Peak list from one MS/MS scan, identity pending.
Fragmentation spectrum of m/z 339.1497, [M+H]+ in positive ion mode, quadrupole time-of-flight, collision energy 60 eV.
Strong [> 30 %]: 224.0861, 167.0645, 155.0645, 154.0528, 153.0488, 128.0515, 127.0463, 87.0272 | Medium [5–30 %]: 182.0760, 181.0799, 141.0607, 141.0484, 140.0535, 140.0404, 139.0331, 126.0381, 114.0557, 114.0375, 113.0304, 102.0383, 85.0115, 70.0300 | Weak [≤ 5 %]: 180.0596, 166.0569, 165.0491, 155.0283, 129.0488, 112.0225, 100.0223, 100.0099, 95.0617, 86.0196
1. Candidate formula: C15H22N4O3S
2. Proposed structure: Cc1nc(N2CCN(C(=O)C(=O)N3CCOCC3)CC2)sc1C
3. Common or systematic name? 1-[4-(4,5-dimethyl-1,3-thiazol-2-yl)piperazin-1-yl]-2-(morpholin-4-yl)ethane-1,2-dione
